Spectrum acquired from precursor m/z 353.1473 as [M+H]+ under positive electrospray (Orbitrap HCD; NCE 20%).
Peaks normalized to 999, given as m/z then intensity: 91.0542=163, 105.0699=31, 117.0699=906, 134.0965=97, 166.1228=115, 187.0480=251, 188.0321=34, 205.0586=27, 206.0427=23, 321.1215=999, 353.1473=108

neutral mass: 352.1399
precursor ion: C18H20F3N2O2+
fragments: 321.1215 C17H16F3N2O+, 187.0480 C8H6F3N2+, 117.0699 C9H9+
neutral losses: CH4O (methanol) to 321.1215
diagnostic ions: 91.0542 = benzyl/tropylium
formula: C18H19F3N2O2
rdbe: 9
groups: amide; methoxy; benzene ring; pyridine; trifluoromethyl
smiles: COCC(Cc1ccccc1)NC(=O)Cc1cccc(C(F)(F)F)n1
